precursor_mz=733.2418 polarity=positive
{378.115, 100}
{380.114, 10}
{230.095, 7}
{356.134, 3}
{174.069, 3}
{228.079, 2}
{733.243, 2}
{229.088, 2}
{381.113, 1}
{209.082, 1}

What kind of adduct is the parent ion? [2M+Na]+
Monoisotopic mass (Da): 355.1254
Formula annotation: C17H22FNO4S
Precursor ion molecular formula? C34H44F2N2NaO8S2+
Structure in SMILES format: CC(C(=O)N1CCCc2cccc(F)c21)S(=O)(=O)C1CCOCC1
Instrument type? Bruker timsTOF Pro 2
Collision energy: stepped 20/40/60 eV
CCS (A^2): 267.1
